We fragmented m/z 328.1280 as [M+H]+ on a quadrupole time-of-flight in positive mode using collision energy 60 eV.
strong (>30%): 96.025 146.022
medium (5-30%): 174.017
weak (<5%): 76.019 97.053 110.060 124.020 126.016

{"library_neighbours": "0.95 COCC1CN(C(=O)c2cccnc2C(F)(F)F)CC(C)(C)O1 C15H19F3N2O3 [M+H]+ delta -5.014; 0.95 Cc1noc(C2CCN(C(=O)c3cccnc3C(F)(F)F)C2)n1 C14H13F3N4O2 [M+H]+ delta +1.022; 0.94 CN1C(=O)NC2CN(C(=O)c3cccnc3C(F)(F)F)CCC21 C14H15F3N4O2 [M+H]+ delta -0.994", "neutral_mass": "327.1195", "formula": "C15H16F3N3O2", "fragments": "174.017 C7H3F3NO+; 146.022 C6H3F3N+", "rdbe": "8", "smiles": "c1cnc(C(F)(F)F)c(C(=O)N2CCCC3C(=O)N(C)CC32)c1"}
